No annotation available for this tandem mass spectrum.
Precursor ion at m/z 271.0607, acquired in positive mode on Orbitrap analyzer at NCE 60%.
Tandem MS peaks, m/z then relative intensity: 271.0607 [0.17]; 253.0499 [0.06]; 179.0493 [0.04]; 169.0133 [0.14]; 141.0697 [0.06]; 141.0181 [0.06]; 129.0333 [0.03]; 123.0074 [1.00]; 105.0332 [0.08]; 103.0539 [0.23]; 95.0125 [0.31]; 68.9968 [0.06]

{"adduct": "[M+H]+", "formula": "C15H10O5", "smiles": "c12oc(-c3ccccc3)cc(=O)c1c(O)cc(O)c2O", "name": "Norwogonin", "main_family": "Lamiaceae"}
